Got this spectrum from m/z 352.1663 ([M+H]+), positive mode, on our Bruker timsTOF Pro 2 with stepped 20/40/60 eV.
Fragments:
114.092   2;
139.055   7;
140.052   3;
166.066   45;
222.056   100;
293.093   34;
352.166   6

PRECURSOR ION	C20H22N3O3+
FRAGMENTS	293.093 C17H13N2O3+; 222.056 C14H8NO2+; 166.066 C12H8N+
FORMULA	C20H21N3O3
RDBE	12
NAME	3-[(2-phenyl-1,3-benzoxazol-6-yl)formamido]-N-(propan-2-yl)propanamide
SMILES	CC(C)NC(=O)CCNC(=O)c1ccc2nc(-c3ccccc3)oc2c1
